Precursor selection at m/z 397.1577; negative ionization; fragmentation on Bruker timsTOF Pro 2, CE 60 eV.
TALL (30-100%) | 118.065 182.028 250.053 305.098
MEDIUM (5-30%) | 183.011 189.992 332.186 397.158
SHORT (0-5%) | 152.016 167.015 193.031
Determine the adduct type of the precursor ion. [M-H]-
So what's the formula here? C22H26N2O3S
Identify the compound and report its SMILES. CC1(C(=O)Nc2ccc3c(c2)S(=O)(=O)CC3)CCN(Cc2ccccc2)CC1
